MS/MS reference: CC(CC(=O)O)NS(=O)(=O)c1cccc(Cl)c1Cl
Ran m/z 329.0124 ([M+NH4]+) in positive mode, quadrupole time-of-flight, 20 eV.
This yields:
Peak m/z, I
251.965, 1000
252.964, 94
208.920, 59
